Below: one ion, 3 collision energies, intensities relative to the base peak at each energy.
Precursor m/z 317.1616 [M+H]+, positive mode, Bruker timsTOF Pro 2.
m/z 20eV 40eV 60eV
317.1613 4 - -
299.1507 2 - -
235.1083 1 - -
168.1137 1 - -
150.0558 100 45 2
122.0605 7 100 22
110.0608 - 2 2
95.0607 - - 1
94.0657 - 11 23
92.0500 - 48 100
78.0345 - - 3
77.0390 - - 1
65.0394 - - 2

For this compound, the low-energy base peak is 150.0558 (C8H8NO2+) and the high-energy base peak is 92.0500 (C6H6N+).
Q: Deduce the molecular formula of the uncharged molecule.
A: C16H20N4O3
Q: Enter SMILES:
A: C(C(=O)NC1CCOC1c1ccnn1C)n1cccc(C)c1=O
